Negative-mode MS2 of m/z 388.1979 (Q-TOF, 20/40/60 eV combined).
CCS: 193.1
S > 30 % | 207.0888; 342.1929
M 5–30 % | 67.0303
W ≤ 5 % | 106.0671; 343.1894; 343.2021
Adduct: [M+HCOO]-
Formula: C18H25N5O2
Fragments: 342.1929 C18H24N5O2-, 207.0888 C9H11N4O2-, 67.0303 C3H3N2-
Smiles: CCN(Cc1ccccc1)C(=O)CNC(=O)NC(C)Cn1ccnc1
